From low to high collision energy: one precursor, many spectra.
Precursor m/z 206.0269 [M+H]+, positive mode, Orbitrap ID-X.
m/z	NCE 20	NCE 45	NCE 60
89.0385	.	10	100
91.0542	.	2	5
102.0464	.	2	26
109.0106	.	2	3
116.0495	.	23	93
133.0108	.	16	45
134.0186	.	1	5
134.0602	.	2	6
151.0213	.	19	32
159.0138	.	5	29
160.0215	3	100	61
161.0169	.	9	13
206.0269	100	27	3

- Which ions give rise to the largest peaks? 160.0215 C9H6NS+; 159.0138 C9H5NS+
- Composition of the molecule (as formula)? C10H7NO2S
- Deduced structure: O=C(O)c1nc(-c2ccccc2)cs1
- Identity: 4-PHENYLTHIAZOLE-2-CARBOXYLIC ACID
